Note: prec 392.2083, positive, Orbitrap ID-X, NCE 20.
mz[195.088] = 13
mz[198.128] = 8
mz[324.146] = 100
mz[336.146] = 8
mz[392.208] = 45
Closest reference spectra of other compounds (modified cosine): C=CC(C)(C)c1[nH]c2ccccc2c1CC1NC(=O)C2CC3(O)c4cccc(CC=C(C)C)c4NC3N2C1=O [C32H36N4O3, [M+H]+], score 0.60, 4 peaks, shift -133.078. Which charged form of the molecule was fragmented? [M+H]+. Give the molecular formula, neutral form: C22H25N5O2. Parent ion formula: C22H26N5O2+. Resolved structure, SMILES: C=CC(C)(C)C12CC3C(=O)NC(Cc4cnc[nH]4)C(=O)N3C1Nc1ccccc12. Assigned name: 3,12-Dihydroroquefortine. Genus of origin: Penicillium.
